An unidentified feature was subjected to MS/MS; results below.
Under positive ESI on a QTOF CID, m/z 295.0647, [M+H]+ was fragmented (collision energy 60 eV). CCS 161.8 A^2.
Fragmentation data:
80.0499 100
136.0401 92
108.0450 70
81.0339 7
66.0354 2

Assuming [M+H]+, what neutral mass results? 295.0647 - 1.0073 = 294.0574 Da.
Taking C14H12ClFN2O2 from the 60 candidates at 10 ppm (+1.0 ppm error, RDBE 9).
Subformula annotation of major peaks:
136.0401 C7H6NO2+, loss of C7H7ClFN
80.0499 C5H6N+, loss of C9H7ClFNO2
Substructures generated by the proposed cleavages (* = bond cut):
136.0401 *C(=O)c1ccc(C)[nH]c1=O
The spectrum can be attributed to N-(3-chloro-4-fluorophenyl)-N,6-dimethyl-2-oxo-1,2-dihydropyridine-3-carboxamide, C14H12ClFN2O2, Cc1ccc(C(=O)N(C)c2ccc(F)c(Cl)c2)c(=O)[nH]1.
